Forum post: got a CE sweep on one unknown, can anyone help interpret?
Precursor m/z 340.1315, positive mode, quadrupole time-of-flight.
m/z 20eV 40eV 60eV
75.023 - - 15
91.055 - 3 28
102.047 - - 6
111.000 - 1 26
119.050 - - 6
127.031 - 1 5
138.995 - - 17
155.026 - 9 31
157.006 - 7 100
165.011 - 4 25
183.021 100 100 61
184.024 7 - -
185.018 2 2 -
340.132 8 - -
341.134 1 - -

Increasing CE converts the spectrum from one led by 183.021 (C9H8ClO2+) to one led by 157.006 (C7H6ClO2+).
{"adduct": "[M+H]+", "fragments": "183.021 C9H8ClO2+, 165.011 C9H6ClO+, 157.006 C7H6ClO2+, 155.026 C8H8ClO+, 138.995 C7H4ClO+, 111.000 C6H4Cl+, 91.055 C7H7+, 75.023 C6H3+", "formula": "C17H22ClNO4", "smiles": "Clc1cc(CN2C(C)CC(C(=O)O)CC2C)cc2c1OCCO2"}
